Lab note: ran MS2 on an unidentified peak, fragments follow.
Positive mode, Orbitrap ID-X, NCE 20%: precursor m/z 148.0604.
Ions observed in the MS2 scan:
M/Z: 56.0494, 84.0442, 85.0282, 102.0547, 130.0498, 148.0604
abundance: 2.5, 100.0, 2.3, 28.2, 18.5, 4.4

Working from [M+H]+: M = 148.0604 - 1.0073 = 147.0531 Da.
No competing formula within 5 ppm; C5H9NO4 fits at -0.2 ppm with RDBE 2.
Peak-by-peak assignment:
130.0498 C5H8NO3+, loss of water (H2O)
102.0547 C4H8NO2+, loss of formic acid (or H2O + CO) (CH2O2)
84.0442 C4H6NO+, loss of CH4O3
State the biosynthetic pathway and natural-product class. Amino acids and Peptides; Small peptides; Aminoacids
Pretty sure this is NC(CCC(=O)O)C(=O)O - formula checks out as C5H9NO4.
